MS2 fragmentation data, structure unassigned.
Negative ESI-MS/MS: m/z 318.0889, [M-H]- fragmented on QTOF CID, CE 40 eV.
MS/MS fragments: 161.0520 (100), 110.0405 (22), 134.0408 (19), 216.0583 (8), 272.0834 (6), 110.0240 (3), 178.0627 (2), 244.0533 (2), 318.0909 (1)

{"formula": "C15H14FN3O4", "smiles": "O=C(c1ccn(-c2ccc(F)cc2)n1)N1CCC(O)(C(=O)O)C1"}
